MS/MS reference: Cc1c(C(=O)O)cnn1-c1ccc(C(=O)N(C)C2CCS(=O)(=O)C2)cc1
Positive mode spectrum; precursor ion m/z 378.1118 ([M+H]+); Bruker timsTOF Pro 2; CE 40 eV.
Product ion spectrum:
strong (>30%): 229.061 [C12H9N2O3+]
medium (5-30%): 201.066 [C11H9N2O2+] 216.090
weak (<5%): 155.061 [C10H7N2+] 284.103 [C15H14N3O3+] 312.134 [C17H18N3O3+]
CCS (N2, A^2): 186.0
